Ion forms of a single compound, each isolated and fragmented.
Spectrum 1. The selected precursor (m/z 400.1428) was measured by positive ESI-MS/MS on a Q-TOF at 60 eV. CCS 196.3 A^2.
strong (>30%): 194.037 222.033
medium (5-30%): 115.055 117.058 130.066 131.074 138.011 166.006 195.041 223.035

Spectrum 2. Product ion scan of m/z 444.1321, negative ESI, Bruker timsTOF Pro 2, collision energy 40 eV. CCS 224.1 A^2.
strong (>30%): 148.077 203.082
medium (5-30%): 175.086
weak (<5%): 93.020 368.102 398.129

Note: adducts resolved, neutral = 399.1355 from 400.1428 as [M+H]+; 399.1339 from 444.1321 as [M+HCOO]-.
FORMULA: C21H22ClN3O3
FRAGMENTS: from the [M+H]+ precursor, 222.033 C11H9ClNO2+; 194.037 C10H9ClNO+; 166.006 C8H5ClNO+; 138.011 C7H5ClN+; 130.066 C9H8N+
NAME: 2-chloro-N-{[2-(cyclopropylmethoxy)pyridin-4-yl]methyl}-5-(2-oxopyrrolidin-1-yl)benzamide
SMILES: O=C(NCc1ccnc(OCC2CC2)c1)c1cc(N2CCCC2=O)ccc1Cl
